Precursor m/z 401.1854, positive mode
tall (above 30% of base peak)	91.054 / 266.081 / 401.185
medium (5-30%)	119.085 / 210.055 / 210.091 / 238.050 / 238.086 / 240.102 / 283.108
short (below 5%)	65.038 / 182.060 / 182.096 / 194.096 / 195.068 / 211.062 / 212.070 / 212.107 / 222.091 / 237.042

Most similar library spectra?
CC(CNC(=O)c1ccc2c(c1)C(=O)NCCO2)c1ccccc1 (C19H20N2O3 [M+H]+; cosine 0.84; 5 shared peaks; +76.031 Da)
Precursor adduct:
[M+H]+
Monoisotopic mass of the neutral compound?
400.1787
Formula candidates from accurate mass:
C17H25F5N2O3 (-1.0 ppm), C25H24N2O3 (-1.4 ppm), C16H26FN6O3P (-1.7 ppm); 55 CHNOPSFCl formulas within 5 ppm
Proposed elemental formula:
C25H24N2O3
Which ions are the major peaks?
266.081 C16H12NO3+; 238.086 C15H12NO2+; 210.091 C14H12NO+; 210.055 C13H8NO2+; 91.054 C7H7+
Which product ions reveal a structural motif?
91.054 = benzyl/tropylium
Anyone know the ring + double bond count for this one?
15
Suggested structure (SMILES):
c1(C(=O)NCC(C)c2ccccc2)ccc2c(c1)N(CC)C(=O)c1ccccc1O2
Name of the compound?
10-ETHYL-11-OXO-N-(2-PHENYLPROPYL)-10,11-DIHYDRODIBENZO[B,F][1,4]OXAZEPINE-8-CARBOXAMIDE
Instrument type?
Orbitrap ID-X
Which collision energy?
NCE 20/30/60 merged
